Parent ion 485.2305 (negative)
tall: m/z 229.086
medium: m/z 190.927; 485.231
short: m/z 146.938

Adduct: [M-H]-
Formula: C26H34N2O7
Fragments: 229.086 C14H13O3-
Name: EiM07-17383
Smiles: Cc1c(OCC(=O)NC(CC(C)C)C(=O)NCCCC(=O)O)ccc2c3c(c(=O)oc12)CCCC3
Instrument: Orbitrap ID-X
Collision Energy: NCE 20
